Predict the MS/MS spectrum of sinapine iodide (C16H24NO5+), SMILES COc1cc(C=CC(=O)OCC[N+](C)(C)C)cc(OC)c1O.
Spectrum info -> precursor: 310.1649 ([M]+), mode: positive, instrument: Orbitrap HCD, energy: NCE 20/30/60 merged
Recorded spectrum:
- big peaks, 30-100%: 251.092 [C13H15O5+]
- mid-size peaks, 5-30%: 91.054 [C7H7+],119.049 [C8H7O+],147.044 [C9H7O2+],175.039 [C10H7O3+],207.066 [C11H11O4+]
- small peaks, 0-5%: 164.047 [C9H8O3+],310.166 [C16H24NO5+]
